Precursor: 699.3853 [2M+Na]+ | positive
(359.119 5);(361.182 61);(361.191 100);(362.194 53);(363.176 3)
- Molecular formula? C21H26N2O2
- Determine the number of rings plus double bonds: 10
- Instrument: Bruker timsTOF Pro 2
- Collision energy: 40 eV
- CCS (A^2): 266.6
